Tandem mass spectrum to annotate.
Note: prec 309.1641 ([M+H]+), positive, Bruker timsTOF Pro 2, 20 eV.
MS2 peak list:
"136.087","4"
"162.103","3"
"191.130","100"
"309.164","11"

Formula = C14H18F2N6
Smiles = Cc1ccnc(N2CCN(Cc3nccn3C(F)F)CC2)n1
Name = 2-(4-{[1-(difluoromethyl)-1H-imidazol-2-yl]methyl}piperazin-1-yl)-4-methylpyrimidine
